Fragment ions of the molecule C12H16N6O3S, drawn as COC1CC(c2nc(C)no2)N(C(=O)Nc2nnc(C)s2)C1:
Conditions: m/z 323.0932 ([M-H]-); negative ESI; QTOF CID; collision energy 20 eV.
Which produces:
HIGH (above 30% of base peak) | 109.041 141.067 239.061 323.093
MID (5-30%) | 114.015 150.068 182.092 207.036
LOW (below 5%) | 66.034 134.037 208.074 250.094
Ion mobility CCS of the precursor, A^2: 181.3
